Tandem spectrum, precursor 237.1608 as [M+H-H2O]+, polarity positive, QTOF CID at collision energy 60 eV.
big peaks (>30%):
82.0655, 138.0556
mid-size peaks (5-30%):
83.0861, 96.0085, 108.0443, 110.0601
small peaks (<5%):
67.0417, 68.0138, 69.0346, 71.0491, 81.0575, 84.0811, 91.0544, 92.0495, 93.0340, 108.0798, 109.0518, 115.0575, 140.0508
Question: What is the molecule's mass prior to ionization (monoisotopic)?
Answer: 254.1630
Question: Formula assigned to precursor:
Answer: C13H21N2O2+
Question: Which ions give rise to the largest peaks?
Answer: 138.0556 C7H8NO2+; 110.0601 C6H8NO+; 108.0443 C6H6NO+; 96.0085 C4H2NO2+; 92.0495 C6H6N+; 83.0861 C6H11+; 82.0655 C5H8N+; 71.0491 C4H7O+
Question: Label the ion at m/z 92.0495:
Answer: C6H6N+
Question: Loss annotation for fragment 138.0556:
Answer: C6H13N
Question: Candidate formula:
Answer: C13H22N2O3
Question: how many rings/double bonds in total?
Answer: 4
Question: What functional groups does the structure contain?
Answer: amide; alcohol
Question: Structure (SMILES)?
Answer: CC(C)c1ocnc1C(=O)NCC(C)(O)C(C)C
Question: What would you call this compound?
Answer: N-(2-hydroxy-2,3-dimethylbutyl)-5-(propan-2-yl)-1,3-oxazole-4-carboxamide
